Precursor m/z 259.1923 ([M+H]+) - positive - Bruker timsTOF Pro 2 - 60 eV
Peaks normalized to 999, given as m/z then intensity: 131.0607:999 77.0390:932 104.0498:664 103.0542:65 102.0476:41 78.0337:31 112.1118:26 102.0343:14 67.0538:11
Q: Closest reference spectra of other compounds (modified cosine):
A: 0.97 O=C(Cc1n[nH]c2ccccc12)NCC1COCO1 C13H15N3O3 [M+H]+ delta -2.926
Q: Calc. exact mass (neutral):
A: 258.1844
Q: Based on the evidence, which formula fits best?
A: C15H22N4
Q: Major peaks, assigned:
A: 131.0607 C8H7N2+; 77.0390 C6H5+
Q: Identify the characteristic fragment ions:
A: 77.0390 = phenyl
Q: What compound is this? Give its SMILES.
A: NC1CCCCCN(Cc2n[nH]c3ccccc23)C1
Q: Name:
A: 1-[(1H-indazol-3-yl)methyl]azocan-3-amine
